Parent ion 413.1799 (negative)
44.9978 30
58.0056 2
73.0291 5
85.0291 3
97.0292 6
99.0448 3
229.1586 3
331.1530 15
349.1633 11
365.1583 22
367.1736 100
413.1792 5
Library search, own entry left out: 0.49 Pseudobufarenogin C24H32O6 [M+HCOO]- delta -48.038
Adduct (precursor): [M+HCOO]-
Candidate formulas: C14H30FN4O2PS (+1.6 ppm), C18H29ClN4S (+4.2 ppm), C19H28O7 (-4.9 ppm); 29 CHNOPSFCl formulas within 5 ppm
Which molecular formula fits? C19H28O7
Write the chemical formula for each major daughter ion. 367.1736 C19H27O7-, 349.1633 C19H25O6-, 331.1530 C19H23O5-, 99.0448 C5H7O2-, 97.0292 C5H5O2-, 73.0291 C3H5O2-, 44.9978 CHO2-
Is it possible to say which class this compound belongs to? Terpene lactones
From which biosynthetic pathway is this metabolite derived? Terpenoids; Triterpenoids; Quassinoids
Report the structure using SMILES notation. C=C1CC(O)C(O)C2(C)C1C(O)C1OC(=O)C3C(C)C(O)C(O)C2C13C
What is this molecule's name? Longilactone, delta-4(18)-Isomer, 2alpha-alcoho
Source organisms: Eurycoma longifolia
MS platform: Orbitrap ID-X
Collision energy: NCE 20/30/60 merged
